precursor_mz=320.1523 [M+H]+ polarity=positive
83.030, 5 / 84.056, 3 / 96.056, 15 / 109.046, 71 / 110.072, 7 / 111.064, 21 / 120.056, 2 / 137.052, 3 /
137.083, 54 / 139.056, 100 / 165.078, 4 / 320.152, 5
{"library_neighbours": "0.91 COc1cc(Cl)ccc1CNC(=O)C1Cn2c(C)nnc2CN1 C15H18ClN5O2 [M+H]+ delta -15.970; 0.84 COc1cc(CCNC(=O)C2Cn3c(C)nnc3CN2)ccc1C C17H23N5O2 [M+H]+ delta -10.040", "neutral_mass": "319.1445", "formula": "C15H18FN5O2", "fragments": "165.078 C7H9N4O+, 139.056 C8H8FO+, 110.072 C5H8N3+, 109.046 C7H6F+, 96.056 C4H6N3+, 83.030 C5H4F+", "rdbe": "9", "smiles": "COc1ccc(F)cc1CNC(=O)C1Cn2c(C)nnc2CN1", "instrument": "Bruker timsTOF Pro 2", "collision_energy": "40 eV", "ccs": "167.6"}
